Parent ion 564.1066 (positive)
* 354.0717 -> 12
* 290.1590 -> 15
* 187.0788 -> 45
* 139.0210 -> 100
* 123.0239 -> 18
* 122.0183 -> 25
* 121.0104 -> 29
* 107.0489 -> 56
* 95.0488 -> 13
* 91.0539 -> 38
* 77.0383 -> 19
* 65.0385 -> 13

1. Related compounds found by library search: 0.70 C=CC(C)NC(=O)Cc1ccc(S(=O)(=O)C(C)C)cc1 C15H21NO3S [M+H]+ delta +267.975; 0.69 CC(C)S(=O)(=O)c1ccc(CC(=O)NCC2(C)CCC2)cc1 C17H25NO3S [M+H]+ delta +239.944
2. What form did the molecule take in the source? [M+H]+
3. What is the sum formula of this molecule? C25H20F7NO4S
4. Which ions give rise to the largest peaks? 139.0210 C7H7OS+; 122.0183 C7H6S+; 121.0104 C7H5S+; 91.0539 C7H7+; 77.0383 C6H5+
5. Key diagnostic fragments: 91.0539 = benzyl/tropylium, 77.0383 = phenyl
6. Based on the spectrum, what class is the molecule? Benzenoids > Benzene and substituted derivatives > Biphenyls and derivatives
7. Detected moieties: amide; sulfone; alcohol; benzene ring; trifluoromethyl; aryl fluoride
8. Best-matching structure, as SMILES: C(O)(c1ccc(-c2ccc(NC(=O)Cc3ccc(S(=O)(=O)CC)cc3)cc2)c(F)c1)(C(F)(F)F)C(F)(F)F
9. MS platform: Orbitrap ID-X, MSn scans merged into one pseudo-MS2
10. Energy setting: stepped or merged NCE 20/40/45/60
